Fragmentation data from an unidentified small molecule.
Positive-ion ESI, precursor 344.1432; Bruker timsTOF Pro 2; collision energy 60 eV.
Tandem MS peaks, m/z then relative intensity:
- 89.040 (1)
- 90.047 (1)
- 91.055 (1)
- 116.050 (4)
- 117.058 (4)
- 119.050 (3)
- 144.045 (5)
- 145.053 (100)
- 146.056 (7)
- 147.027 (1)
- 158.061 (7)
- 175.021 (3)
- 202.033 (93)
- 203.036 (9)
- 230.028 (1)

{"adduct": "[M+H]+", "fragments": "202.033 C11H8NOS+, 119.050 C8H7O+", "formula": "C18H21N3O2S", "groups": "amide; tertiary amine; benzene ring; thiazole", "smiles": "CN1CCCN(C(=O)c2cnc(-c3ccc4c(c3)CCO4)s2)CC1"}
